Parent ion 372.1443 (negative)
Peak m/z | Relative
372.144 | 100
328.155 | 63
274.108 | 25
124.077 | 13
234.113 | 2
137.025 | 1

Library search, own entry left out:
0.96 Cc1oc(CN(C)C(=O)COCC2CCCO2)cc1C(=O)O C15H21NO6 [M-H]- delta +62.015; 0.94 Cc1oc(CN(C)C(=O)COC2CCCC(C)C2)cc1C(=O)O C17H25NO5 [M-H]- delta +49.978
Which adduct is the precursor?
[M-H]-
Molecular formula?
C20H23NO6
Identify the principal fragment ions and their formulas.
328.155 C19H22NO4-; 274.108 C15H16NO4-; 124.077 C7H10NO-
Canonical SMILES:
C(Cc1ccc2c(c1)OCCCO2)C(=O)N(C)Cc1cc(C(=O)O)c(C)o1
Instrument:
Bruker timsTOF Pro 2
Energy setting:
20 eV
Collision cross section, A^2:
195.8
